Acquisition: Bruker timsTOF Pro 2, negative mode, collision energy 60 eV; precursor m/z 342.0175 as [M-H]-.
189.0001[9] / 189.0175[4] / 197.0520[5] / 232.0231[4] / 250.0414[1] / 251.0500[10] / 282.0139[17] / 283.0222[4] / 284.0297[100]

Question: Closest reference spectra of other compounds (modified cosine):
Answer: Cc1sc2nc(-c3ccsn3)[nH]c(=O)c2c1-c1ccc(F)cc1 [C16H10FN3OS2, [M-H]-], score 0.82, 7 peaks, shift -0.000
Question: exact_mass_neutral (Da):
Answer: 343.0249
Question: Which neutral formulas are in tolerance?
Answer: C16H10FN3OS2 (-0.5 ppm), C15H9ClF3NO3 (+7.2 ppm), C10H10Cl2F3N5O (+9.7 ppm), C8H13ClF3NO8 (-9.9 ppm); 119 CHNOPSFCl formulas within 10 ppm
Question: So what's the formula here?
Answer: C16H10FN3OS2
Question: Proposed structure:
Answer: Cc1sc2nc(-c3nccs3)[nH]c(=O)c2c1-c1ccc(F)cc1
